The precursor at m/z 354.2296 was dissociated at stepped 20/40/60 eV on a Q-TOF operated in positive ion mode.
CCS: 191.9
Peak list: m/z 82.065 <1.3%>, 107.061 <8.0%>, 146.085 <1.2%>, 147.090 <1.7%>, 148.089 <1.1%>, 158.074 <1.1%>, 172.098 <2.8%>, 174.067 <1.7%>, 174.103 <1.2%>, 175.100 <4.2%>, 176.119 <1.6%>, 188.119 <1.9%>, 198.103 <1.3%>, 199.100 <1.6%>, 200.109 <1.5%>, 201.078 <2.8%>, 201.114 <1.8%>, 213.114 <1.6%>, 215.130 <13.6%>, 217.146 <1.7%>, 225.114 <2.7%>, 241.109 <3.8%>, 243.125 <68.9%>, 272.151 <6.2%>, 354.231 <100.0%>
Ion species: [M+H]+
What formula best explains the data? C20H27N5O
Which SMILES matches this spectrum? n1c(C(C)C)c(C(=O)N2CC3C(C2)C3(C)C)cn1-c1nc(C)cc(C)n1
